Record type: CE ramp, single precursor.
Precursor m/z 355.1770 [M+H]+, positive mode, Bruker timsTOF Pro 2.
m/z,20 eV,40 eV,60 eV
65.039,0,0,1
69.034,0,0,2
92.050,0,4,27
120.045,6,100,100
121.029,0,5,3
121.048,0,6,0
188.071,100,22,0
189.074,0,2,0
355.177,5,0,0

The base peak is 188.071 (C11H10NO2+) when the collision energy is low and 120.045 (C7H6NO+) when it is high.
Q: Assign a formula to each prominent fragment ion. 188.071 C11H10NO2+; 120.045 C7H6NO+; 92.050 C6H6N+
Which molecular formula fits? C19H22N4O3
SMILES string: Cc1noc(C2CCN(C(=O)c3ccc(NC(=O)C4CC4)cc3)CC2)n1
